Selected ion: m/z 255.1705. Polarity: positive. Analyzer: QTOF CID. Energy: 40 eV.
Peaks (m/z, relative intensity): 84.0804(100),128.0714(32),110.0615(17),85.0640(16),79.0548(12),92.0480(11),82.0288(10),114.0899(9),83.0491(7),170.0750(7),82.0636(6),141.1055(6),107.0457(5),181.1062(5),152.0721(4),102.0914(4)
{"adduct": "[M+H]+", "neutral_mass": "254.1630", "precursor_ion": "C13H23N2O3+", "fragments": "128.0714 C6H10NO2+; 110.0615 C6H8NO+; 85.0640 C5H9O+; 84.0804 C5H10N+; 79.0548 C6H7+", "diagnostic_ions": "84.0804 = tetrahydropyridinium (piperidine type)", "formula": "C13H22N2O3", "rdbe": "4", "groups": "amide, piperidine", "smiles": "C1CCN(C(=O)CC(=O)NC)CC1OCC1CC1"}
